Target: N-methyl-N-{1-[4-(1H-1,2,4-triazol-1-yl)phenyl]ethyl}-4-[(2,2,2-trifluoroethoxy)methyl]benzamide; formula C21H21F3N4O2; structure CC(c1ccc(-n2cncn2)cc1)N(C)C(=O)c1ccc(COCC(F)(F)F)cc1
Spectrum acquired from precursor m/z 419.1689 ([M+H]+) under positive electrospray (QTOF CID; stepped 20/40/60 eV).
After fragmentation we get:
# HIGH (30-100%)
419.170
# MID (5-30%)
172.088, 173.095, 131.061, 91.055, 145.077, 217.049, 201.114
# LOW (0-5%)
291.161, 187.099
